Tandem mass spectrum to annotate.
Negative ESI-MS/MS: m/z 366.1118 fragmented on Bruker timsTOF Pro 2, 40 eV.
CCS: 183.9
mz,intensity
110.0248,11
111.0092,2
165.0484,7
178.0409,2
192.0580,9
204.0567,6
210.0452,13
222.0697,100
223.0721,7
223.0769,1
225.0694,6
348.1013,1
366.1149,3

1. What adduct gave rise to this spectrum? [M-H]-
2. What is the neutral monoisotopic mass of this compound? 367.1187
3. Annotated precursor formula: C18H21ClNO5-
4. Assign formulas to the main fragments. 222.0697 C12H13ClNO-; 210.0452 C11H11ClO2-; 110.0248 C5H4NO2-
5. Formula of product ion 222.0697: C12H13ClNO-
6. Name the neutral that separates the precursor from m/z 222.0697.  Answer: C6H8O4
7. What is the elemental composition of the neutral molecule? C18H22ClNO5
8. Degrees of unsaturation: 8
9. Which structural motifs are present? carboxylic acid, amide, methoxy, benzene ring, aryl chloride
10. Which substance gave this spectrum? 2-({[4-(5-chloro-2-methoxyphenyl)oxan-4-yl]methyl}carbamoyl)cyclopropane-1-carboxylic acid
11. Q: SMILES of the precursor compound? COc1ccc(Cl)cc1C1(CNC(=O)C2CC2C(=O)O)CCOCC1
